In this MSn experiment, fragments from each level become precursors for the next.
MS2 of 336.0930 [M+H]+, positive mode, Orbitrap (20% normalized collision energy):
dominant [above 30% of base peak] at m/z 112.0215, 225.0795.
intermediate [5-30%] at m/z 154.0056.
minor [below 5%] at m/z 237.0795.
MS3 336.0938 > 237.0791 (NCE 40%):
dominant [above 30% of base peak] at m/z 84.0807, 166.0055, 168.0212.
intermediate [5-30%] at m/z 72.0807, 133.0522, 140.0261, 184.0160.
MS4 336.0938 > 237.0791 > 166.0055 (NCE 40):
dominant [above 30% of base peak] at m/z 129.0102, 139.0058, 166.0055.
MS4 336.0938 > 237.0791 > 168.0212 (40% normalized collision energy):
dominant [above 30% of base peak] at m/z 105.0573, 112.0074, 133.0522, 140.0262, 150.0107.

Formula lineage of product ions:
C16H19ClN3OS+ -(C4H5NS)-> C12H14ClN2O+ -(C4H9N)-> C8H5ClNO+
C16H19ClN3OS+ -(C4H5NS)-> C12H14ClN2O+ -(C4H7N)-> C8H7ClNO+
{"formula": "C16H18ClN3OS", "smiles": "Cc1ncc(CNc2ccc(Cl)cc2C(=O)N2CCCC2)s1"}
